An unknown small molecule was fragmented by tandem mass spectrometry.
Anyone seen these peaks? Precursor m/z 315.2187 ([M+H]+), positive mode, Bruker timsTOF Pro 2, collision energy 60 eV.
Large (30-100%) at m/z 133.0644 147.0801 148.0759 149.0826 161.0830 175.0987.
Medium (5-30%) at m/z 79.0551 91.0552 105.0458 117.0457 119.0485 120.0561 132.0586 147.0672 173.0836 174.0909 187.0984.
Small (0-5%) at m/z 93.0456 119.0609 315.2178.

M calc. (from [M+H]+): 315.2187 - 1.0073 = 314.2114 Da
Candidate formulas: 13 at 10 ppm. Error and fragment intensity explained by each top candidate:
C18H26N4O +2.4 ppm, 100%
C17H30O5 +6.7 ppm, 47%
C11H23FN10 +7.3 ppm, 62%
Fragments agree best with C18H26N4O, which has 8 rings plus double bonds and a +2.4 ppm error.
Observed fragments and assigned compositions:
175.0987 C9H11N4+, loss of C9H16O
173.0836 C9H9N4+, loss of C9H18O
161.0830 C8H9N4+, loss of C10H18O
149.0826 C7H9N4+, loss of C11H18O
147.0801 C10H11O+, loss of C8H16N4
The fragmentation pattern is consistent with Cn1ncc2c(N3CCCC3C3CCCCC3(C)O)ccnc21, formula C18H26N4O.
